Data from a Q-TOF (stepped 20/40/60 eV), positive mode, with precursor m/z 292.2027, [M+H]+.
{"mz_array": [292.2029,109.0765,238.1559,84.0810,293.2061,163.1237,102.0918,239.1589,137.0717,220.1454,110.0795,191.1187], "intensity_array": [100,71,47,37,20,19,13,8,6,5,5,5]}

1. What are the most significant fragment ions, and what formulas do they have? 238.1559 C12H20N3O2+, 220.1454 C12H18N3O+, 191.1187 C11H15N2O+, 137.0717 C7H9N2O+, 109.0765 C6H9N2+, 102.0918 C5H12NO+, 84.0810 C5H10N+
2. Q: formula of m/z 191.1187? C11H15N2O+
3. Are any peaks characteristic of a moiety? 84.0810 = tetrahydropyridinium (piperidine type)
4. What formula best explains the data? C16H25N3O2
5. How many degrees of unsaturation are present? 6
6. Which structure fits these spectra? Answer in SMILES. Cc1n[nH]c(C)c1CC(=O)N1CCCC(OCC2CC2)C1
